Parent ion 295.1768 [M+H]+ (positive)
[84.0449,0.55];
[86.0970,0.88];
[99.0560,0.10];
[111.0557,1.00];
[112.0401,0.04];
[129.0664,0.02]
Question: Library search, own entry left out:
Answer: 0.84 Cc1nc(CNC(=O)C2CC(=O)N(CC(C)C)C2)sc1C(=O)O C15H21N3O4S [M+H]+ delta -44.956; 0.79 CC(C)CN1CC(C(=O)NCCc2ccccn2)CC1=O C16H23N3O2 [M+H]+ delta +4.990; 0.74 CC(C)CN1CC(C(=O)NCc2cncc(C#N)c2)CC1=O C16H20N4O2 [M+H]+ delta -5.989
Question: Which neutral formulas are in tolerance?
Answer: C14H22N4O3 (+1.1 ppm), C12H24F2N4S (+1.9 ppm), C9H23ClN8O (+4.0 ppm), C12H27N2O4P (-4.5 ppm), C13H27ClN2O3 (-5.1 ppm); 13 CHNOPSFCl formulas within 10 ppm
Question: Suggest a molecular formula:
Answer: C14H22N4O3
Question: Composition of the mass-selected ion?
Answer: C14H23N4O3+
Question: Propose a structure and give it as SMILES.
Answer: Cc1noc(CCNC(=O)C2CC(=O)N(CC(C)C)C2)n1
Question: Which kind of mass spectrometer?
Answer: Bruker timsTOF Pro 2
Question: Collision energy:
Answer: 40 eV
Question: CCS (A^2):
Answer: 163.4
